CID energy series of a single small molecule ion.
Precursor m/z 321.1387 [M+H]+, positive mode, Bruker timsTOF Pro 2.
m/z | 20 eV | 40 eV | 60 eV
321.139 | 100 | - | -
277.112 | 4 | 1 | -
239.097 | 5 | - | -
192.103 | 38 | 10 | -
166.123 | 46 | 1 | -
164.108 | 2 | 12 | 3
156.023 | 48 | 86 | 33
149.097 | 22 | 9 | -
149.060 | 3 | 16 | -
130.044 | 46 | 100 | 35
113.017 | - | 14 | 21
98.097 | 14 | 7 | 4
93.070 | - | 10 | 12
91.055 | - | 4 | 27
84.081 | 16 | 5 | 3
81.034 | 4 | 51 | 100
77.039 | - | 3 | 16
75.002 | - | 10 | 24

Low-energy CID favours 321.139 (C15H21N4O2S+), whereas high-energy CID favours 81.034 (C5H5O+).
Formula	C15H20N4O2S
Smiles	CCc1nnc(NC(=O)N2CCC(C)CC2c2ccco2)s1
